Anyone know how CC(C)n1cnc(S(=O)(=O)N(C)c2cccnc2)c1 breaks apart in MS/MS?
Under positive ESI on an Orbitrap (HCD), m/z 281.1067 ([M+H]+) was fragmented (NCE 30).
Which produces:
69.0446  5.3 "C3H5N2+"
70.0650  5.6
79.0416  2.0 "C5H5N+"
107.0603  26.7 "C6H7N2+"
108.0681  100.0 "C6H8N2+"
109.0759  2.7 "C6H9N2+"
111.0916  62.1 "C6H11N2+"
124.0630  2.5
125.0709  21.3
157.0430  2.5 "C6H9N2OS+"
175.0981  16.1
191.0486  80.3
217.1450  2.6
239.0599  6.4 "C9H11N4O2S+"
281.1072  38.2 "C12H17N4O2S+"
